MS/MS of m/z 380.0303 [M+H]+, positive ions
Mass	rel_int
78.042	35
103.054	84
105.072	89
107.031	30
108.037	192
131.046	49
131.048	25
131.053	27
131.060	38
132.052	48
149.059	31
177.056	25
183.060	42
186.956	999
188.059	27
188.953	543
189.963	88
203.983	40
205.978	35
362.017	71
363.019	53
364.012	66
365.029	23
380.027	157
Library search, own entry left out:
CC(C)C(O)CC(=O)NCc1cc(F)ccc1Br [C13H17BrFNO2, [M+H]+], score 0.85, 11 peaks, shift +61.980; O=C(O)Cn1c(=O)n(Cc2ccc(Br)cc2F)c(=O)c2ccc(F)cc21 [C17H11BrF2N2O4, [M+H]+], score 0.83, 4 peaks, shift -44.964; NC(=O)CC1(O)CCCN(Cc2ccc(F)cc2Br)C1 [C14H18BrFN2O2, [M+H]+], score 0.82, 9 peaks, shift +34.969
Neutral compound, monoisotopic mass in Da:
379.0219
Formula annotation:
C17H15BrFNO3
What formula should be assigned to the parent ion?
C17H16BrFNO3+
Moieties:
carboxylic acid, amide, benzene ring, aryl fluoride, aryl bromide
Structural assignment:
O=C(CCc1ccc(C(=O)O)cc1)NCc1cc(Br)ccc1F
Instrument:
Bruker timsTOF Pro 2
Energy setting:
20/40/60 eV combined
CCS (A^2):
177.3
